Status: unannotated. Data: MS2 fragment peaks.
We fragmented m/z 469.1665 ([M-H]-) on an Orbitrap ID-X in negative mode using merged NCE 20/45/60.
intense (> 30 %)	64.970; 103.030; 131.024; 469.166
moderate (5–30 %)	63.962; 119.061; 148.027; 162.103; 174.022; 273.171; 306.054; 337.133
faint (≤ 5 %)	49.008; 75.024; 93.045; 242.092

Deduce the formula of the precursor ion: C22H25N6O4S-
Best-fit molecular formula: C22H26N6O4S
Which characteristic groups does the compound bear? amide, aniline nitrogen, sulfonamide, pyridine, piperidine, piperazine, furan
What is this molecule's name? 1-(1-{[5-(1H-PYRAZOL-5-YL)FURAN-2-YL]SULFONYL}PIPERIDINE-4-CARBONYL)-4-(PYRIDIN-2-YL)PIPERAZINE
Proposed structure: O=C(C1CCN(S(=O)(=O)c2ccc(-c3ccn[nH]3)o2)CC1)N1CCN(c2ccccn2)CC1
